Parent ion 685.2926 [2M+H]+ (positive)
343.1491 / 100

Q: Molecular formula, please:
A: C14H17F3N6O
Q: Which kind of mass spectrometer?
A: Bruker timsTOF Pro 2
Q: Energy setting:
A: 20 eV
Q: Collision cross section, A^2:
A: 258.5
